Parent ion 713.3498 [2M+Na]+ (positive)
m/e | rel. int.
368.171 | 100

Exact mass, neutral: 345.1801. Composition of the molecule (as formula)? C17H23N5O3. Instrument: Bruker timsTOF Pro 2. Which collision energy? 20 eV. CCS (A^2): 259.6.
